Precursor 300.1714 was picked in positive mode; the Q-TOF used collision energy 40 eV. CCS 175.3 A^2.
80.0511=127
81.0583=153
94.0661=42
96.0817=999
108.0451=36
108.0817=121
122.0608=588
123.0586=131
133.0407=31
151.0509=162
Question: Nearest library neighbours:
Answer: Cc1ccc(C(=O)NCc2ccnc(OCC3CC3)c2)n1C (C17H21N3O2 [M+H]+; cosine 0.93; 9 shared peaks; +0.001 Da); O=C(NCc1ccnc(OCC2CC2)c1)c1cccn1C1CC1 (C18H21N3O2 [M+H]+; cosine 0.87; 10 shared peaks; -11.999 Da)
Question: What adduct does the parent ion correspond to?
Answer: [M+H]+
Question: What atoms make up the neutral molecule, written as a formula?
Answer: C17H21N3O2
Question: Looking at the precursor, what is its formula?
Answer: C17H22N3O2+
Question: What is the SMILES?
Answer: Cc1ccn(C)c1C(=O)NCc1ccnc(OCC2CC2)c1
